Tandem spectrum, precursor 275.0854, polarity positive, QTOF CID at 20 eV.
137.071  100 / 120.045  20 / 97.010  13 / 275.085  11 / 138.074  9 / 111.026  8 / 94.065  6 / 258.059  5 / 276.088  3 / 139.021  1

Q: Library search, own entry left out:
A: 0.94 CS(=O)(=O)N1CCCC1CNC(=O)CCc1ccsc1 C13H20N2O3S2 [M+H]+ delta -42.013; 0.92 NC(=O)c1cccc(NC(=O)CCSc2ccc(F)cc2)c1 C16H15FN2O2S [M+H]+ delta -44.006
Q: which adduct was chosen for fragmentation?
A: [M+H]+
Q: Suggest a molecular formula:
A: C14H14N2O2S
Q: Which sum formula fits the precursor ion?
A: C14H15N2O2S+
Q: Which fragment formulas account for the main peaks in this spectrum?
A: 137.071 C7H9N2O+; 120.045 C7H6NO+; 97.010 C5H5S+
Q: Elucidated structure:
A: NC(=O)c1ccc(NC(=O)CCc2ccsc2)cc1
